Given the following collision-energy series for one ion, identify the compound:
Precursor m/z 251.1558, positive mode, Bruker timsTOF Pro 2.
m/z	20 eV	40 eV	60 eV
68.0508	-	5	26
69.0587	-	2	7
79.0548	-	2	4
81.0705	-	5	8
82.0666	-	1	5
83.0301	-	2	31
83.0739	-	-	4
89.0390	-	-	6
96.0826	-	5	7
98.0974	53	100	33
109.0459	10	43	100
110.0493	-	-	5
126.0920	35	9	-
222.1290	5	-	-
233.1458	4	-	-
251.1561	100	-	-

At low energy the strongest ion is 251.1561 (C14H20FN2O+), but at high energy 109.0459 (C7H6F+) outgrows it.
Name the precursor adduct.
[M+H]+
Assign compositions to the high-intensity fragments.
126.0920 C7H12NO+; 109.0459 C7H6F+; 98.0974 C6H12N+; 68.0508 C4H6N+
Formula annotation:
C14H19FN2O
Identify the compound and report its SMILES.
CCC1(C(=O)NCc2ccc(F)cc2)CCNC1
